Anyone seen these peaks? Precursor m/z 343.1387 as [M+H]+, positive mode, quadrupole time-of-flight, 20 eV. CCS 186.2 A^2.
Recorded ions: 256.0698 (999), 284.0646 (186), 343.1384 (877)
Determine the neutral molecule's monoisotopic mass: 342.1304. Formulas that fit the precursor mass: C8H17F3N10S (+1.1 ppm), C10H23N4O7P (+2.9 ppm), C15H17F3N4O2 (+3.1 ppm), C14H21F3O6 (+7.0 ppm), C14H25ClF2N2OS (-8.8 ppm); 67 CHNOPSFCl formulas within 10 ppm. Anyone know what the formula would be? C15H17F3N4O2. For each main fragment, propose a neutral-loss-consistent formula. 284.0646 C12H9F3N3O2+; 256.0698 C11H9F3N3O+. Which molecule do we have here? N-(propan-2-yl)-2-{[2-(trifluoromethyl)imidazo[1,2-a]pyridin-6-yl]formamido}propanamide. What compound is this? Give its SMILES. N(C(=O)C(C)NC(=O)c1ccc2nc(C(F)(F)F)cn2c1)C(C)C.
